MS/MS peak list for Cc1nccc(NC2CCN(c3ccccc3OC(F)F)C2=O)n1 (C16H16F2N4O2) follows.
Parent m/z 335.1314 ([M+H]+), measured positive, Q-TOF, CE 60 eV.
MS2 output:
strong (>30%): 152.051 136.087 132.045 124.056 120.048 109.076 95.061 80.050 77.039
medium (5-30%): 158.061 148.087 130.066 110.074 104.050 97.045 69.045
